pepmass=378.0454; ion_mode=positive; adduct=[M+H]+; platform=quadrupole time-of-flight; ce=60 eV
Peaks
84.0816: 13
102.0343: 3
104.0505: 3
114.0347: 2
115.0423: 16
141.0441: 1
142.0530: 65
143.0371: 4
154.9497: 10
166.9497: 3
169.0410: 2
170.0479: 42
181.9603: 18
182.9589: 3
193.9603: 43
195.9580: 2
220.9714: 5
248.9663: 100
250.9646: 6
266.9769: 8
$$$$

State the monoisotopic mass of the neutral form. 377.0375
Precursor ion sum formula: C16H17BrN3O3+
Which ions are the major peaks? 248.9663 C10H6BrN2O+, 220.9714 C9H6BrN2+, 170.0479 C10H6N2O+, 154.9497 C6H4Br+, 142.0530 C9H6N2+, 84.0816 C5H10N+
Which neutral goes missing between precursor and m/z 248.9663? C6H11NO2
Chemical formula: C16H16BrN3O3
What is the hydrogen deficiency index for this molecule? 10
Which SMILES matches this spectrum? O=C(O)C1CCCCN1C(=O)c1cn(-c2ccc(Br)cc2)cn1
